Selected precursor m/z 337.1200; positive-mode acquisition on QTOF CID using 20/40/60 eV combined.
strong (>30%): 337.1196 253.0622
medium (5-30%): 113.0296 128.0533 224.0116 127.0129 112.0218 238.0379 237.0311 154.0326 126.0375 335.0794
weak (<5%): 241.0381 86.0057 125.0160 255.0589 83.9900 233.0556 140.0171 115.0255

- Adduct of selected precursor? [M+H]+
- Candidate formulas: C9H23ClFN4O4P (-0.7 ppm), C14H19F3N2O2S (+2.4 ppm), C17H16N6S (-8.9 ppm); 81 CHNOPSFCl formulas within 10 ppm
- So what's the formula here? C14H19F3N2O2S
- Assign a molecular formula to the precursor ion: C14H20F3N2O2S+
- Determine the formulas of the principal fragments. 253.0622 C9H12F3N2OS+; 238.0379 C8H9F3N2OS+; 128.0533 C6H10NS+; 113.0296 C5H7NS+; 112.0218 C5H6NS+
- Please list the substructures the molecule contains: amide; thiazole; trifluoromethyl
- Compound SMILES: CC(C)c1ncc(C(=O)N(CC(F)(F)F)C2CCCOC2)s1
